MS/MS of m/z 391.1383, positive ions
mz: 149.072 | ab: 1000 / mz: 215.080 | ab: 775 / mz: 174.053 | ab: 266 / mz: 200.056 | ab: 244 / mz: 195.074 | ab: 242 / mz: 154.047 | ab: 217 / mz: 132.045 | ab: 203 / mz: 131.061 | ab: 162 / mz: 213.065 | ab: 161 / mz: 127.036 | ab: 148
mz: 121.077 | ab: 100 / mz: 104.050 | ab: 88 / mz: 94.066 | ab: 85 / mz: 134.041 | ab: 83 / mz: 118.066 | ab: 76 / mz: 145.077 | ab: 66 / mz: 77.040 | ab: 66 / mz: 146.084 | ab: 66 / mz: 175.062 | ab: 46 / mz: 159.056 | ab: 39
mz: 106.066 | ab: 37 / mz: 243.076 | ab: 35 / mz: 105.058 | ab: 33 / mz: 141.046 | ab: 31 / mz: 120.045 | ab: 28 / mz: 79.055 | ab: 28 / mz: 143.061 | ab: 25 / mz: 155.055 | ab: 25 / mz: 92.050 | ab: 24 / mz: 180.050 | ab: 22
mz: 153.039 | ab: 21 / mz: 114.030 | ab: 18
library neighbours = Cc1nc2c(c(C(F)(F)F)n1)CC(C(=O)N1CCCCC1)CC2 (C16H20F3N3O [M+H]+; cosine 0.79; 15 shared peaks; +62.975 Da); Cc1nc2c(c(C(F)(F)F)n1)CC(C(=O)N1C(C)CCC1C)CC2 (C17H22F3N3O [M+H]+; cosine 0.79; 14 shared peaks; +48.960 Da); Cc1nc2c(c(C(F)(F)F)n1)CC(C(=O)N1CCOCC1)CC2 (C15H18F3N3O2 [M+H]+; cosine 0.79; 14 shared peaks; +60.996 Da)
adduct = [M+H]+
formula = C19H17F3N4O2
precursor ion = C19H18F3N4O2+
groups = amide, lactam, benzene ring, pyrimidine, trifluoromethyl
smiles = Cc1nc2c(c(C(F)(F)F)n1)CC(C(=O)Nc1cccc3c1C(=O)NC3)CC2
instrument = Bruker timsTOF Pro 2
collision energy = 60 eV
ccs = 188.6
